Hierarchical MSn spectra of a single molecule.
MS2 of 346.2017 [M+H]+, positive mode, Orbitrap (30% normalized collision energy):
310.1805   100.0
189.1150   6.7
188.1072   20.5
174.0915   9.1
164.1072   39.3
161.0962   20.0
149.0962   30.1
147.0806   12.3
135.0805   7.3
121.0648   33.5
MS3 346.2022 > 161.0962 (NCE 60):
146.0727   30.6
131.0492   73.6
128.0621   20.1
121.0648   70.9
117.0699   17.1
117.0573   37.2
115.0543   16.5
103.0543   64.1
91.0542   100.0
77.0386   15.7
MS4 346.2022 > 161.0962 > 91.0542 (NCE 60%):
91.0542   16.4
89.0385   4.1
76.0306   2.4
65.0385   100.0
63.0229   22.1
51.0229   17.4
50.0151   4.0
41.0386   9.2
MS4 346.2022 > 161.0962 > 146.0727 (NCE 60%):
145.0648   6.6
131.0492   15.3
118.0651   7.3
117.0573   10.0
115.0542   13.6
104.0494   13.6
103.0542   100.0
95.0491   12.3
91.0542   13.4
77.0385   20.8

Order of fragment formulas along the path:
C20H28NO4+ -(C9H15NO3)-> C11H13O+ -(C4H6O)-> C7H7+
C20H28NO4+ -(C9H15NO3)-> C11H13O+ -(CH3)-> C10H10O+
Formula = C20H27NO4
Smiles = COc1ccc(C(O)C(C)NC(C)C(O)c2ccc(OC)cc2)cc1
